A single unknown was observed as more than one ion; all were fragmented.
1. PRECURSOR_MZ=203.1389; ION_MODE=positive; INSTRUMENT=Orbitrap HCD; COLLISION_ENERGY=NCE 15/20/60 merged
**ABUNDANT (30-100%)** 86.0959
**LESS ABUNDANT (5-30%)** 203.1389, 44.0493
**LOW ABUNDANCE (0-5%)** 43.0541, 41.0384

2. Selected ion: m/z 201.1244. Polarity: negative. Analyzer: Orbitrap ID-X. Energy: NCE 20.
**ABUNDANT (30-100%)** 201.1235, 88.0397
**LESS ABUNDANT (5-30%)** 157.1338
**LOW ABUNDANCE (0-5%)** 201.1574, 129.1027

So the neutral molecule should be 202.1316 from 203.1389 as [M+H]+, 202.1317 from 201.1244 as [M-H]-.
Question: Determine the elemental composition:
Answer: C9H18N2O3
Question: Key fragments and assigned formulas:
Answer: from the [M+H]+ precursor, 86.0959 C5H12N+; 44.0493 C2H6N+; 43.0541 C3H7+
Question: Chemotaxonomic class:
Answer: Carboxylic acids and derivatives
Question: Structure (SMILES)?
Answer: CC(C)CC(N)C(=O)NC(C)C(=O)O
Question: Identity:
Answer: L-Leucyl-L-alanine
